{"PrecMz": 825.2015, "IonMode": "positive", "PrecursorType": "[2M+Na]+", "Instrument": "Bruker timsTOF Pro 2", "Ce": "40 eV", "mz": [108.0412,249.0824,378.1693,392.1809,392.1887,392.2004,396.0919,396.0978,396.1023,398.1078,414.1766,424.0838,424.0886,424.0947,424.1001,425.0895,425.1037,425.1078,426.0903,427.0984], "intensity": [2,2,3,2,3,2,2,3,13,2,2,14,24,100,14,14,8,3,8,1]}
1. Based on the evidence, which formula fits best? C19H19N3O5S
2. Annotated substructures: amide, sulfonamide, benzene ring
3. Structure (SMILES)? c1ccccc1OCC(=O)Nc1ccc(S(=O)(=O)Nc2onc(C)c2C)cc1
4. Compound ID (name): N-{4-[(3,4-dimethyl-1,2-oxazol-5-yl)sulfamoyl]phenyl}-2-phenoxyacetamide
